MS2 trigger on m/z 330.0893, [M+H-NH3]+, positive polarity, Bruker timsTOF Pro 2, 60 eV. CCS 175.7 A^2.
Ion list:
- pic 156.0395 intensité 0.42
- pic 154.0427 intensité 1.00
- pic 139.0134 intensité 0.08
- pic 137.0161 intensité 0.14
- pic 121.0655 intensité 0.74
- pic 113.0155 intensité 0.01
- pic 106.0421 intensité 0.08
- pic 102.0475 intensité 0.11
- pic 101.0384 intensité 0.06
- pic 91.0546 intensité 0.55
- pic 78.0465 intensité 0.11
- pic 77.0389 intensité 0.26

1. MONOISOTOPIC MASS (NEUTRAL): 346.1084
2. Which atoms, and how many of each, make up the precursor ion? C18H17ClNO3+
3. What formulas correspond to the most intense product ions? 154.0427 C8H9ClN+; 137.0161 C8H6Cl+; 121.0655 C8H9O+; 102.0475 C8H6+; 101.0384 C8H5+; 91.0546 C7H7+; 78.0465 C6H6+; 77.0389 C6H5+
4. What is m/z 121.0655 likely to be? C8H9O+
5. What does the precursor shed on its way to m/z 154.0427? C10H8O3
6. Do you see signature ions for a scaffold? 91.0546 = benzyl/tropylium, 77.0389 = phenyl
7. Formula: C18H19ClN2O3
8. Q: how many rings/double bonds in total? 10
9. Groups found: amide; methoxy; benzene ring; aryl chloride
10. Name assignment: 2-(3-chlorophenyl)-2-[2-(3-methoxyphenyl)acetamido]propanamide
11. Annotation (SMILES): COc1cccc(CC(=O)NC(C)(C(N)=O)c2cccc(Cl)c2)c1
